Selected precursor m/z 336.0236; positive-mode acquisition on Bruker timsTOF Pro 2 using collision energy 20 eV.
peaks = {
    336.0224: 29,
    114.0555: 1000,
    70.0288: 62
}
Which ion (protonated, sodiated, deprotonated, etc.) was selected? [M+H]+
Neutral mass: 335.0157
Elemental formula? C15H14BrNO3
Inferred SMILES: O=C(Oc1ccc2ccccc2c1Br)N1CCOCC1
So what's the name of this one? 1-bromonaphthalen-2-yl morpholine-4-carboxylate
